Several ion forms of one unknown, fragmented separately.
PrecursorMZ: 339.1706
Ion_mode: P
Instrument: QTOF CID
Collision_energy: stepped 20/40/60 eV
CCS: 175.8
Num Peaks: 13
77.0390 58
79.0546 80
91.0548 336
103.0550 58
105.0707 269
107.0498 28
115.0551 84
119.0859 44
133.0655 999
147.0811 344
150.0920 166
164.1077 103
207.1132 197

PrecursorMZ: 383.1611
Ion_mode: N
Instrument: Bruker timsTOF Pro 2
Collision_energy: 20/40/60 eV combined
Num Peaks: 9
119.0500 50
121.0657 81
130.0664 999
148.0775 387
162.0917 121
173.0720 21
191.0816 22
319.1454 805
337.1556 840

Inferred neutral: 338.1633 from 339.1706 as [M+H]+; 338.1629 from 383.1611 as [M+HCOO]-
1. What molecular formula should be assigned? C20H22N2O3
2. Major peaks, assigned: from the [M+HCOO]- precursor, 337.1556 C20H21N2O3-, 319.1454 C20H19N2O2-, 162.0917 C10H12NO-, 148.0775 C9H10NO-, 130.0664 C9H8N-
3. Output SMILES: CC(NC(=O)NC1c2ccccc2CC1O)C1COc2ccccc21
